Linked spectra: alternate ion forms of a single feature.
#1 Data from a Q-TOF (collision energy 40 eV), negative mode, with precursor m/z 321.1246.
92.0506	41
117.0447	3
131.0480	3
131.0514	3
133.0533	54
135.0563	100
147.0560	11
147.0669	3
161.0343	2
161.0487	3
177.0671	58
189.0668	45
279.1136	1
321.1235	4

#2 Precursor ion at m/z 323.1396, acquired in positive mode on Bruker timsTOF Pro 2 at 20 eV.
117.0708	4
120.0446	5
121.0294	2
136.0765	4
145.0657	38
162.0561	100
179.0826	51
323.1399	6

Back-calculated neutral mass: 322.1319 from 321.1246 as [M-H]-; 322.1323 from 323.1396 as [M+H]+.
From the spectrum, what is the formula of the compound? C19H18N2O3
Peak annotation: from the [M-H]- precursor, 189.0668 C10H9N2O2-, 177.0671 C9H9N2O2-, 135.0563 C7H7N2O-, 133.0533 C8H7NO-, 92.0506 C6H6N-
SMILES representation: CC(=O)Nc1ccc(C(=O)NCCc2cc3ccccc3o2)cc1
